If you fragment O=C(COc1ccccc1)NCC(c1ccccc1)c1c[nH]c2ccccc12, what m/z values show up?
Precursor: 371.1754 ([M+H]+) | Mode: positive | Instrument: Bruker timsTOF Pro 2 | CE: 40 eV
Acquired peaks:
m/z 77.0386; 24 [C6H5+] | 79.0544; 14 [C6H7+] | 103.0544; 65 [C8H7+] | 105.0701; 14 [C8H9+] | 107.0494; 55 [C7H7O+] | 117.0573; 6 [C8H7N+] | 118.0655; 11 [C8H8N+] | 120.0812; 13 [C8H10N+] | 132.0809; 42 [C9H10N+] | 142.0653; 24 [C10H8N+] | 205.0891; 15 [C15H11N+] | 220.1125; 100 [C16H14N+]
